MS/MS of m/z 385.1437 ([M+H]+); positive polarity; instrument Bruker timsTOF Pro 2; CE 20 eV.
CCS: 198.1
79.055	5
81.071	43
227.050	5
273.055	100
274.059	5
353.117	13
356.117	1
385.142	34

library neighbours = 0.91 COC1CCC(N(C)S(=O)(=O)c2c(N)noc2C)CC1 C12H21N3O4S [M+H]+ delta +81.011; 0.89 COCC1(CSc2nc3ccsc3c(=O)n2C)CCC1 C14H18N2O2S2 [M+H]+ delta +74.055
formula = C17H24N2O6S
smiles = C1(OC)CCC(N(C)C(=O)CNS(=O)(=O)c2ccc(C(=O)O)cc2)CC1
